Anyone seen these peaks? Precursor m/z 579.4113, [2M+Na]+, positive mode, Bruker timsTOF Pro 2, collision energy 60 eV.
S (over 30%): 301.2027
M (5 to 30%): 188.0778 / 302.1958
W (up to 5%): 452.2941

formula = C15H26N4O
precursor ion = C30H52N8NaO2+
fragments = 188.0778 C8H11N3NaO+
smiles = CCC1(CC)CN(C(=O)NCc2ccn(C(C)C)n2)C1
